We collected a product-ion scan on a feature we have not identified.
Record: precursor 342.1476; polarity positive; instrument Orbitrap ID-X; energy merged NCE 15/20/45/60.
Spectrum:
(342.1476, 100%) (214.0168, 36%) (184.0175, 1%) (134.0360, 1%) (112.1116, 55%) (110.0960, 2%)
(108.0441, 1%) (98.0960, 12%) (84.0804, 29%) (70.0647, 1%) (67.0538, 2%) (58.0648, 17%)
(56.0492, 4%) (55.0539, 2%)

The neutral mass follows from [M+H]+ as 342.1476 - 1.0073 = 341.1403 Da.
formula_candidates=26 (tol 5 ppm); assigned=C15H23N3O4S; error=-1.8 ppm; rdbe=6
Interpreting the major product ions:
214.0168 C8H8NO4S+, loss of C7H16N2
112.1116 C7H14N+, loss of C8H10N2O4S
98.0960 C6H12N+, loss of C9H12N2O4S
84.0804 C5H10N+, loss of C10H14N2O4S
58.0648 C3H8N+, loss of C12H16N2O4S
56.0492 C3H6N+, loss of C12H18N2O4S
Cleaved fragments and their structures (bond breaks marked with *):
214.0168 *C(=O)c1cc(S(N)(=O)=O)ccc1OC
112.1116 *CC1CCCN1CC
98.0960 *C1CCCN1CC
58.0648 *CN(*)CC
Thus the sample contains Levosulpiride (C15H23N3O4S), drawn as CCN1CCCC1CNC(=O)c1cc(S(N)(=O)=O)ccc1OC.
Class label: Benzenoids > Benzene and substituted derivatives > Benzenesulfonamides
